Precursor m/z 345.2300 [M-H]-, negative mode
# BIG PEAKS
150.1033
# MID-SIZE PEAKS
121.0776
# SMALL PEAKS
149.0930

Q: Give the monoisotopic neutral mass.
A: 346.2369
Q: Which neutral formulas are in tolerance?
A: C19H30N4O2 (+1.2 ppm), C17H35N2O3P (-3.6 ppm), C14H30F4N4O (+4.9 ppm); 16 CHNOPSFCl formulas within 10 ppm
Q: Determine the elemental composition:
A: C19H30N4O2
Q: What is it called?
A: 4-(1H-imidazol-2-yl)-1-[(2R,3R)-2-[(piperidin-4-yl)methyl]oxolane-3-carbonyl]piperidine
Q: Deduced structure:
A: O=C(C1CCOC1CC1CCNCC1)N1CCC(c2ncc[nH]2)CC1
Q: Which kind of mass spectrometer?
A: Bruker timsTOF Pro 2
Q: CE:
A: 60 eV
Q: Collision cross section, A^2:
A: 186.4
